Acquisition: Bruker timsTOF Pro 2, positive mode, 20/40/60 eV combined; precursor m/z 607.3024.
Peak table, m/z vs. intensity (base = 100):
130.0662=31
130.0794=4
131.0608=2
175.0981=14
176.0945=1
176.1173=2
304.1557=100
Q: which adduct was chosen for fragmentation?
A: [2M+H]+
Q: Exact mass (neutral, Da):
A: 303.1484
Q: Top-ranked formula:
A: C18H17N5
Q: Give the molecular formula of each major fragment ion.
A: 304.1557 C18H18N5+; 175.0981 C9H11N4+; 130.0662 C9H8N+
Q: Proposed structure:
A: Cn1cnnc1-c1cccc(NCc2cccc3cc[nH]c23)c1
